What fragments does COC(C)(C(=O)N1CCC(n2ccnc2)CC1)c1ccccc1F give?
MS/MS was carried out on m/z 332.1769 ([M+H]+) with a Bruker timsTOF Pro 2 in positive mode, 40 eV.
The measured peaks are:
strong (>30%): 153.072 [C9H10FO+]
medium (5-30%): 121.046 [C8H6F+] 204.119 [C13H15FN+]
weak (<5%): 85.066 123.061 [C8H8F+]
CCS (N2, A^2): 176.3
